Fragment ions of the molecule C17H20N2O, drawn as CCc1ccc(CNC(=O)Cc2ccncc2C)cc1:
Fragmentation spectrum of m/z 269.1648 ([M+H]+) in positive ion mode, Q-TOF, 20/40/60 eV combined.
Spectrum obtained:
high, above 30% of base peak: m/z 108.0815 [C7H10N+] / 269.1654 [C17H21N2O+]
mid, 5-30%: m/z 91.0550 [C7H7+] / 106.0658 [C7H8N+] / 107.0735 [C7H9N+] / 119.0862 [C9H11+] / 134.0608 [C8H8NO+]
low, below 5%: m/z 77.0392 [C6H5+] / 79.0549 [C6H7+] / 92.0517 [C6H6N+] / 93.0577 [C6H7N+] / 103.0548 [C8H7+] / 104.0625 [C8H8+] / 117.0705 [C9H9+]
CCS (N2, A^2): 175.5
